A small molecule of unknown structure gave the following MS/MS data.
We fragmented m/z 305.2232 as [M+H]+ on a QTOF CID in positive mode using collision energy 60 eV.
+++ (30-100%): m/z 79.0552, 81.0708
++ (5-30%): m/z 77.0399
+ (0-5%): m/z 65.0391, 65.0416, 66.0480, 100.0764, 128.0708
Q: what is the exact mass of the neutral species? 304.2151. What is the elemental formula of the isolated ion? C18H29N2O2+. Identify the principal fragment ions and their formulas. 100.0764 C5H10NO+; 81.0708 C6H9+; 79.0552 C6H7+; 77.0399 C6H5+. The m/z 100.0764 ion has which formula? C5H10NO+. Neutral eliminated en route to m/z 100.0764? C13H19NO. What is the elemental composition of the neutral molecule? C18H28N2O2. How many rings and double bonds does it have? 6. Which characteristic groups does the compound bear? amide. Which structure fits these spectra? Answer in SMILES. CC(C(=O)NC1C=CCCC1)C(C)C(=O)NC1C=CCCC1.
